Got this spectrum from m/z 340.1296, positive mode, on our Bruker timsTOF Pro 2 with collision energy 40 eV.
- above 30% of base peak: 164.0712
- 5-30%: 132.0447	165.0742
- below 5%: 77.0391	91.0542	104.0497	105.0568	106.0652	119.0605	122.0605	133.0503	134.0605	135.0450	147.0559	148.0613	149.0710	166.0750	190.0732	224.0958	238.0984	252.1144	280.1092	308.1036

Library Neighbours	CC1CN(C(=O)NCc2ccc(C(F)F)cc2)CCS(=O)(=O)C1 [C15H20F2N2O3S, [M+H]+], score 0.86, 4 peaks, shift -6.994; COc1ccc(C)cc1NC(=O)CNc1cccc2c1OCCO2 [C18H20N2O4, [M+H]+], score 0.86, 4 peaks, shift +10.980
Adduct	[M+H]+
Neutral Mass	339.1219
Formula	C18H17N3O4
Fragments	164.0712 C9H10NO2+, 147.0559 C8H7N2O+, 132.0447 C8H6NO+
Rdbe	12
Groups	ester; amide; lactam; methoxy; aniline nitrogen; benzene ring
Smiles	COC(=O)c1cccc(NCC(=O)N2CC(=O)Nc3ccccc32)c1
